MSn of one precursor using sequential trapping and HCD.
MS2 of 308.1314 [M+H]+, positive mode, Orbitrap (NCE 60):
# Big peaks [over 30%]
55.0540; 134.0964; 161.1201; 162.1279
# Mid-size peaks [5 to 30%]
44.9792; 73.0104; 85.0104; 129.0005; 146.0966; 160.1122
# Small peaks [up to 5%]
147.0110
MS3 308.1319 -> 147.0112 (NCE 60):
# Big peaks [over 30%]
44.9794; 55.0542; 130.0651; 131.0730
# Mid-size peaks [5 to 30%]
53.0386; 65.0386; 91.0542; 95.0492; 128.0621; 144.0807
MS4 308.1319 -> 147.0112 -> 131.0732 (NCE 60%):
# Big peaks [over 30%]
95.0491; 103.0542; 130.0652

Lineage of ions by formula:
C16H22NO3S+ -(C11H15N)-> C5H7O3S+
Formula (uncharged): C16H21NO3S. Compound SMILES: Cc1cc(C)c2c(c1)N(C(=O)C1CCS(=O)(=O)C1)CCC2.
